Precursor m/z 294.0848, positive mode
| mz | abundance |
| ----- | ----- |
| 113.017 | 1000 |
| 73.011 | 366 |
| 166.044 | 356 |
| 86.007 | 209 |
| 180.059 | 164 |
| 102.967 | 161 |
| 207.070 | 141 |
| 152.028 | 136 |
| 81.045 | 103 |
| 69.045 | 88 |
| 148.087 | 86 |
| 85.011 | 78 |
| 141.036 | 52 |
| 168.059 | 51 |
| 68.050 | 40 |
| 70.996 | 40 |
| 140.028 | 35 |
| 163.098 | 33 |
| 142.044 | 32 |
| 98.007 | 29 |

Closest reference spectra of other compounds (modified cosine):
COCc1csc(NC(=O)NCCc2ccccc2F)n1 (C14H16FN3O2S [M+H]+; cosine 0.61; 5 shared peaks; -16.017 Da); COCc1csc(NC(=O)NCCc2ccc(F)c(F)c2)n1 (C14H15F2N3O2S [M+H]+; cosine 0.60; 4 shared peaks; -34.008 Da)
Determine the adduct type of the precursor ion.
[M+H]+
Monoisotopic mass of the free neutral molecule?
293.0769
Which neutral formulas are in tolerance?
C12H15N5S2 (+2.2 ppm), C6H17F2N5O2S2 (-5.6 ppm), C12H12FN5OS (+9.8 ppm); 44 CHNOPSFCl formulas within 10 ppm
Composition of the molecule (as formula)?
C12H15N5S2
What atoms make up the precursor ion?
C12H16N5S2+
Translate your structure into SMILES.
C=CCn1c(Sc2nc(CC)ns2)nnc1C1CC1
Instrument:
Bruker timsTOF Pro 2
CE:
40 eV
CCS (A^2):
166.5
